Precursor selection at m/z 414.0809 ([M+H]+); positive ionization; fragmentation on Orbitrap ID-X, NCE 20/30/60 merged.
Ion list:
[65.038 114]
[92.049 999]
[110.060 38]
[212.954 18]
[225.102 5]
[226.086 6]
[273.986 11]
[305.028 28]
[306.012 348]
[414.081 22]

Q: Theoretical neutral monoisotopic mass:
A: 413.0739
Q: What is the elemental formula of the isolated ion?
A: C20H21BrN3O2+
Q: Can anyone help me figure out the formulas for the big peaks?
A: 306.012 C14H13BrNO2+, 110.060 C6H8NO+, 92.049 C6H6N+
Q: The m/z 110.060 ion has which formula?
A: C6H8NO+
Q: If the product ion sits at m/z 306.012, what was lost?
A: C6H8N2
Q: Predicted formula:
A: C20H20BrN3O2
Q: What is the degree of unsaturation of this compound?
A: 12
Q: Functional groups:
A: methoxy; secondary amine; benzene ring; pyridine; aryl bromide
Q: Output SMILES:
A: COc1cc(CNCc2ccccn2)cc(Br)c1OCc1cccnc1
Q: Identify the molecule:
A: N-[3-bromo-5-methoxy-4-(3-pyridinylmethoxy)benzyl]-N-(2-pyridinylmethyl)amine
